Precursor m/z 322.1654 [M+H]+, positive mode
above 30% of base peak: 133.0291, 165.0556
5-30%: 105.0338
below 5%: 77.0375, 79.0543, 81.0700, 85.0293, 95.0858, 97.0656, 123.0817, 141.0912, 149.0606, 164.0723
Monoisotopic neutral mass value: 321.1576
Neutral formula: C17H23NO5
Annotate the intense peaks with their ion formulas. 165.0556 C9H9O3+, 133.0291 C8H5O2+, 105.0338 C7H5O+
Which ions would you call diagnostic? 105.0338 = benzoyl
Rings/DBs: 7
Substructure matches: carboxylic acid; amide; methoxy; benzene ring
Can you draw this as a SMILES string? COc1ccc(CNC(=O)CCC2CCCCO2)cc1C(=O)O
Instrument: Bruker timsTOF Pro 2
Energy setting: 40 eV
CCS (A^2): 180.0
